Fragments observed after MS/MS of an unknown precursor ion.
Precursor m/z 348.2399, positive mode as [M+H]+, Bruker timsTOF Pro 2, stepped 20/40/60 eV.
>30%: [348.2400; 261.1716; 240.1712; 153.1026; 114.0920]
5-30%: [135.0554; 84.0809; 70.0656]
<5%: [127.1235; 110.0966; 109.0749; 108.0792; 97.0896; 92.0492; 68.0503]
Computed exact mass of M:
347.2321
Which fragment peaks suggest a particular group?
70.0656 = pyrrolinium (proline/pyrrolidine immonium)
What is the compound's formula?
C18H29N5O2
Equivalents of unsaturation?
7
Any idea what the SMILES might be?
O=C(NCc1cccnc1)NCC1CCN(CCN2CCOCC2)C1
